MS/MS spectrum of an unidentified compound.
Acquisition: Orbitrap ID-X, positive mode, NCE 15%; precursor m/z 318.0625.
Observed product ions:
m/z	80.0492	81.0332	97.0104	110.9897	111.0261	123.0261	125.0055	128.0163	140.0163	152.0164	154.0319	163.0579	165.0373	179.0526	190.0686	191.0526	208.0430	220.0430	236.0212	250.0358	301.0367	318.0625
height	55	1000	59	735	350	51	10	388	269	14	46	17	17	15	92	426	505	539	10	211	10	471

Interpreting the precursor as [M+H]+ gives M = 318.0625 - 1.0073, i.e. 317.0552 Da.
Mass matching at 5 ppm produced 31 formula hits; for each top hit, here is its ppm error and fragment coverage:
C13H16FNO3S2 -1.1 ppm, 100%
C11H10F3N5OS -1.9 ppm, 100%
C7H17FN5O2PS2 +2.2 ppm, 100%
C10H14F3NO5S +2.4 ppm, 98%
C16H15NO2S2 +2.5 ppm, 100%
Parsimony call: C16H15NO2S2 (+2.5 ppm, RDBE 10) beats C13H16FNO3S2, which covers the fragments equally but needs more heteroatom kinds.
Sub-formulas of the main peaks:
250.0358 C12H12NOS2+, loss of C4H4O
220.0430 C11H10NO2S+, loss of C5H6S
208.0430 C10H10NO2S+, loss of C6H6S
191.0526 C11H11OS+, loss of C5H5NOS
140.0163 C6H6NOS+, loss of C10H10OS
128.0163 C5H6NOS+, loss of C11H10OS
111.0261 C6H7S+, loss of C10H9NO2S
110.9897 C5H3OS+, loss of C11H13NOS
81.0332 C5H5O+, loss of C11H11NOS2
Parts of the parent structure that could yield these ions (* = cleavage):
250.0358 *CN(CCc1cccs1)C(=O)c1cccs1
220.0430 *CN(Cc1ccoc1)C(=O)c1cccs1
208.0430 *N(Cc1ccoc1)C(=O)c1cccs1
128.0163 *N(*)C(=O)c1cccs1
Formula C16H15NO2S2 - structure O=C(c1cccs1)N(CCc1cccs1)Cc1ccoc1.
